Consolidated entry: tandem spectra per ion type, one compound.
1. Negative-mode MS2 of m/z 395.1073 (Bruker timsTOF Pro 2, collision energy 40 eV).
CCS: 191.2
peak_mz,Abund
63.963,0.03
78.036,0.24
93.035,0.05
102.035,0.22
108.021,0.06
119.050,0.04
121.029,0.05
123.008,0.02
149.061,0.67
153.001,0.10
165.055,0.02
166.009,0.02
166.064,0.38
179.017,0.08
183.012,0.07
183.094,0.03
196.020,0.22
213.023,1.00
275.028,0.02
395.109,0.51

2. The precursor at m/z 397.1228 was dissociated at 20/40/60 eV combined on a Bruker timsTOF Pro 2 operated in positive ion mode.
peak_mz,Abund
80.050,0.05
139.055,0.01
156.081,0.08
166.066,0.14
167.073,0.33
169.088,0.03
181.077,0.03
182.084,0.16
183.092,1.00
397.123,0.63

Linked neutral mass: 396.1146 from 395.1073 as [M-H]-, 396.1155 from 397.1228 as [M+H]+
{"formula": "C21H20N2O4S", "fragments": "from the [M-H]- precursor, 213.023 C9H9O4S-, 153.001 C7H5O2S-, 149.061 C9H9O2-, 102.035 C7H4N-, 78.036 C5H4N-", "smiles": "O=S(=O)(NC(c1ccccc1)c1ccncc1)c1ccc2c(c1)OCCCO2"}
